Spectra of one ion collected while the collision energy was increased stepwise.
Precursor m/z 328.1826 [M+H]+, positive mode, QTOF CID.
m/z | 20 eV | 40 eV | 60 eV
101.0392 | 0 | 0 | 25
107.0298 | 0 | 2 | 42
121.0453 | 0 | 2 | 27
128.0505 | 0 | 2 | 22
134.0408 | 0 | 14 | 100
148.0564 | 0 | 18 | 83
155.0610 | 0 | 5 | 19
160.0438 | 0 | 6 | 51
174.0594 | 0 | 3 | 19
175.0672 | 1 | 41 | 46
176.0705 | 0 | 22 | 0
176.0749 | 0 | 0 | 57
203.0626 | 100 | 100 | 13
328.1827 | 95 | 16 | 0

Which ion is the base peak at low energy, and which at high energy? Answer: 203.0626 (C11H8FN2O+) and 134.0408 (C8H5FN+), respectively.
Which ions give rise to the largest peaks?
203.0626 C11H8FN2O+; 176.0749 C10H9FN2+; 175.0672 C10H8FN2+; 174.0594 C10H7FN2+; 160.0438 C9H5FN2+; 148.0564 C9H7FN+; 134.0408 C8H5FN+; 107.0298 C7H4F+
Formula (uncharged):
C19H22FN3O
Structure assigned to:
N-(2-cyclopentylcyclopropyl)-2-fluoro-5-(1-methyl-1H-pyrazol-4-yl)benzamide
Structure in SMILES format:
Cn1cc(-c2ccc(F)c(C(=O)NC3CC3C3CCCC3)c2)cn1
